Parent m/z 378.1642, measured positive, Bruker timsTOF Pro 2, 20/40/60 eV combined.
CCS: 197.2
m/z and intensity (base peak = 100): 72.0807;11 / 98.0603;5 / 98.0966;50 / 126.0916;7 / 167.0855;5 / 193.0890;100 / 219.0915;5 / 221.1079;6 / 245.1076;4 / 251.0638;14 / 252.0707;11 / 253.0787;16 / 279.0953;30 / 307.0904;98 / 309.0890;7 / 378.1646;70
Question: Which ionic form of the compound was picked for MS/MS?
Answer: [M+H]+
Question: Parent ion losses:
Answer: C4H9N (pyrrolidine) to 307.0904
Question: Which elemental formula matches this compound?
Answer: C22H23N3OS
Question: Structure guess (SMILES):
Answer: CC(Sc1nc(-c2ccccc2)c(-c2ccccc2)[nH]1)C(=O)N1CCCC1
Question: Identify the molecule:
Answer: 2-[(4,5-diphenyl-1H-imidazol-2-yl)sulfanyl]-1-(pyrrolidin-1-yl)propan-1-one
